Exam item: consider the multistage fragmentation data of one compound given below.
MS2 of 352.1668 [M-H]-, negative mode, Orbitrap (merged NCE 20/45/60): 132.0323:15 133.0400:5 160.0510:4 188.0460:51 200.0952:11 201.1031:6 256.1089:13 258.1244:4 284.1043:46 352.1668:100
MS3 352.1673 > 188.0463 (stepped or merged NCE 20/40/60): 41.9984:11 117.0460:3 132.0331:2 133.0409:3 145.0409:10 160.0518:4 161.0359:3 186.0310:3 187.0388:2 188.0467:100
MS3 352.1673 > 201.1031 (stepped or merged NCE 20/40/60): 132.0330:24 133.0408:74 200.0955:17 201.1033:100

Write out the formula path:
C20H22N3O3- -(C11H16O)-> C9H6N3O2-
C20H22N3O3- -(C8H9NO2)-> C12H13N2O-
Formula	C20H23N3O3
Smiles	Cc1ccoc1CN(C)C(=O)c1ccc2c(c1)[nH]c(=O)n2C1CCCC1
